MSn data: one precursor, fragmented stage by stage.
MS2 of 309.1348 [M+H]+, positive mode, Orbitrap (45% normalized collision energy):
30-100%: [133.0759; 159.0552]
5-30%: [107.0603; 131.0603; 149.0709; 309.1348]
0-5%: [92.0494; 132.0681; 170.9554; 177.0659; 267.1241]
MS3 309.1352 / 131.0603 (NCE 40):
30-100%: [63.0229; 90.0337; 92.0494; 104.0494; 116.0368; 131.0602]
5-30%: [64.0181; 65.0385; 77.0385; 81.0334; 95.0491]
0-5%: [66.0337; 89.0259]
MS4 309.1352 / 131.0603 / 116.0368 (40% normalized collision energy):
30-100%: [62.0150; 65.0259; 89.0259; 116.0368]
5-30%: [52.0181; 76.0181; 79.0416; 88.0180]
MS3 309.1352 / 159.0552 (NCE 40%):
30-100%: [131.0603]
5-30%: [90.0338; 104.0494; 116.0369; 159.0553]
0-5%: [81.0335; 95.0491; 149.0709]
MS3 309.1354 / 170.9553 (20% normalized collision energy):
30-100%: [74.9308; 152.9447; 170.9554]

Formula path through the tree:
C17H17N4O2+, minus C9H10N2O2 gives C8H7N2+, minus CH3 gives C7H4N2+
C17H17N4O2+, minus C8H10N2O gives C9H7N2O+
1. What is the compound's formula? C17H16N4O2
2. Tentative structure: CC(=O)Nc1ccc(NC(=O)c2cccc3ncn(C)c23)cc1
